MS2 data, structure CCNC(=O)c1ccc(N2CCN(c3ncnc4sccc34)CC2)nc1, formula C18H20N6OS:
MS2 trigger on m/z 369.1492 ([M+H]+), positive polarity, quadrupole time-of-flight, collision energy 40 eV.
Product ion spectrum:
{"ions": [[147.0559, 185, "C8H7N2O+"], [151.0326, 58], [175.0874, 52, "C10H11N2O+"], [178.0437, 445, "C8H8N3S+"], [190.0985, 27, "C10H12N3O+"], [192.1137, 97, "C10H14N3O+"], [204.0593, 999, "C10H10N3S+"], [205.0574, 225], [218.1291, 276, "C12H16N3O+"], [255.0336, 31], [282.0817, 33, "C14H12N5S+"], [324.0918, 428, "C16H14N5OS+"]]}
Collision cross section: 174.3
